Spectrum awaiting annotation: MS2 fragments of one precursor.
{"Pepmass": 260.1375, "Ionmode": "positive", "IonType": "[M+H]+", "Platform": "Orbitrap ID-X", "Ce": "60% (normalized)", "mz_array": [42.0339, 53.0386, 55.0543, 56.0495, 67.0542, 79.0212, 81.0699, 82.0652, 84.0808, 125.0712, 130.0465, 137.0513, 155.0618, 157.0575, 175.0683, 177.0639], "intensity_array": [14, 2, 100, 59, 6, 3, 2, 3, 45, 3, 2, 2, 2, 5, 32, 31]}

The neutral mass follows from [M+H]+ as 260.1375 - 1.0073 = 259.1302 Da.
Tolerance 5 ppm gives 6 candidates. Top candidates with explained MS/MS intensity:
C7H14FN9O -1.2 ppm, 77%
C9H17F4N3O -2.1 ppm, 70%
C12H16F3N3 +2.3 ppm, 87%
C10H13N9 +3.2 ppm, 84%
C9H18ClN7 -3.9 ppm, 74%
Result: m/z 157.0575 explained (C7H7F2N2+, C12H16F3N3); not explained (C10H13N9).
Going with C12H16F3N3 here - most fragments fit it, +2.3 ppm off, RDBE 5.
Explaining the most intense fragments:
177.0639 C7H8F3N2+, loss of C5H9N
84.0808 C5H10N+, loss of C7H7F3N2; tetrahydropyridinium (piperidine type)
56.0495 C3H6N+, loss of C9H11F3N2
55.0543 C4H7+, loss of C8H10F3N3
42.0339 C2H4N+, loss of C10H13F3N2
Structural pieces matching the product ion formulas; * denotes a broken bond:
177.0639 *N(C)c1ccnc(C(F)(F)F)c1
84.0808 *C1CCNCC1
All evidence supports C12H16F3N3 with the connectivity c1cnc(C(F)(F)F)cc1N(C)C1CCNCC1.
